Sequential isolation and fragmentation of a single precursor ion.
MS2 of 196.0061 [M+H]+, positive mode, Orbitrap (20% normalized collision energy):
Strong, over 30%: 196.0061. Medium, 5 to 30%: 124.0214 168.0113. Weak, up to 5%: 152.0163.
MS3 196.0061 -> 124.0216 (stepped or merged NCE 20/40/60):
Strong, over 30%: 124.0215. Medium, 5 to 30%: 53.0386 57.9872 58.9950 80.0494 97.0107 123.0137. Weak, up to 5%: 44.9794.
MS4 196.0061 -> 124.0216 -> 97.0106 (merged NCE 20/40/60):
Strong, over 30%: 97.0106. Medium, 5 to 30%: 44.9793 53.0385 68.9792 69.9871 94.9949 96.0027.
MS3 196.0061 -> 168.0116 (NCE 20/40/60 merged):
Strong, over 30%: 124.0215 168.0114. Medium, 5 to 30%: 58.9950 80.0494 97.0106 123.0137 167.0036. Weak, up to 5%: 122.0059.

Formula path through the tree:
C8H6NO3S+ -(C2O3)-> C6H6NS+ -(CHN)-> C5H5S+
C8H6NO3S+ -(CO)-> C7H6NO2S+
{"formula": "C8H5NO3S", "smiles": "c1occc1-c1ncc(C(=O)O)s1", "name": "2-(furan-3-yl)-1,3-thiazole-5-carboxylic acid"}
